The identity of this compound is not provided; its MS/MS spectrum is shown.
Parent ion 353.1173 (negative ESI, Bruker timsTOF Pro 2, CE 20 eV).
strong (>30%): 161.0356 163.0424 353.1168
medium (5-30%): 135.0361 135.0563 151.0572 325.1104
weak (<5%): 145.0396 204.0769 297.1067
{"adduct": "[M-H]-", "precursor_ion": "C17H14FN6O2-", "formula": "C17H15FN6O2", "groups": "amide, benzene ring, aryl fluoride", "name": "4-{2-[5-(4-fluorophenyl)-2H-1,2,3,4-tetrazol-2-yl]propanamido}benzamide", "smiles": "CC(C(=O)Nc1ccc(C(N)=O)cc1)n1nnc(-c2ccc(F)cc2)n1"}
